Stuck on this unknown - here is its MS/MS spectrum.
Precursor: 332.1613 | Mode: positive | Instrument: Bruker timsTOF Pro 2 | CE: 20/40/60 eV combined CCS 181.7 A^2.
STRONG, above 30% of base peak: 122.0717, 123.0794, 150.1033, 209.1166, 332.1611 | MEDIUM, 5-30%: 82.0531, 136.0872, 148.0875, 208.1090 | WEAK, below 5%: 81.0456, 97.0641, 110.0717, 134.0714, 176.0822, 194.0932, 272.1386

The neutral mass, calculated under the [M+H]+ assumption, is 332.1613 - 1.0073 = 331.1540 Da.
Only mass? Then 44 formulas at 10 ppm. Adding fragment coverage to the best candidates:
C10H21N9O2S +0.4 ppm, 100%
C17H21N3O4 +2.5 ppm, 100%
C15H18FN7O -5.0 ppm, 100%
C11H22N7O3P +5.6 ppm, 100%
C10H18FN9O3 +7.1 ppm, 100%
Result: C17H21N3O4 (+2.5 ppm, RDBE 9). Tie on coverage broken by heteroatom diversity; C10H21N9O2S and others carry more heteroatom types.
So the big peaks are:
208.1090 C10H14N3O2+, loss of C7H8O2
150.1033 C8H12N3+, loss of C9H10O4
148.0875 C8H10N3+, loss of C9H12O4
136.0872 C7H10N3+, loss of C10H12O4
122.0717 C6H8N3+, loss of C11H14O4
97.0641 C6H9O+, loss of C11H13N3O3
Fragment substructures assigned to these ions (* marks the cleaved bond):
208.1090 *Cc1nnc2n1CCC(C(=O)OC)CC2
150.1033 *Cc1nnc2n1CCC(*)CC2
148.0875 *Cc1nnc2n1CCC(*)CC2
136.0872 *c1nnc2n1CCC(*)CC2
Candidate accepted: COC(=O)C1CCc2nnc(COc3ccc(OC)cc3)n2CC1, C17H21N3O4.
